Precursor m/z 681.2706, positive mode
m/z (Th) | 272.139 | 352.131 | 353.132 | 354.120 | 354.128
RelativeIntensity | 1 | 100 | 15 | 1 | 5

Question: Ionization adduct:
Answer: [2M+Na]+
Question: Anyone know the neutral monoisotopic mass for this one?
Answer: 329.1409
Question: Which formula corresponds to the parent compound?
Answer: C14H23N3O4S
Question: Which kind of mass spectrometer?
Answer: Bruker timsTOF Pro 2
Question: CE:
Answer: 40 eV
Question: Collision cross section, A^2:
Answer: 254.8
